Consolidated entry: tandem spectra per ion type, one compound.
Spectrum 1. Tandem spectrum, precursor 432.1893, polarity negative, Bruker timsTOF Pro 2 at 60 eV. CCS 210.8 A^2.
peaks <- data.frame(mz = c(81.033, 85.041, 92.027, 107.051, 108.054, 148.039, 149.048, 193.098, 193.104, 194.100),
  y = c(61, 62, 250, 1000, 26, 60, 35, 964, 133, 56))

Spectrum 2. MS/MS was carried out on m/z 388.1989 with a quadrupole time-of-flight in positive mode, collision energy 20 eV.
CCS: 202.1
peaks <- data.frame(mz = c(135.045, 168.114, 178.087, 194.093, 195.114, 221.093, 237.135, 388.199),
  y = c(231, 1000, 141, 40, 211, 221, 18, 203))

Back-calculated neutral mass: 387.1911 from 432.1893 as [M+HCOO]-; 387.1916 from 388.1989 as [M+H]+.
FORMULA	C19H25N5O4
FRAGMENTS	from the [M+HCOO]- precursor, 193.098 C10H13N2O2-, 148.039 C8H6NO2-, 107.051 C7H7O-, 92.027 C4H2N3-, 85.041 C3H5N2O-
SMILES	COc1cccc(C(=O)NCCNC(=O)Nc2cnn(CC3CCCO3)c2)c1
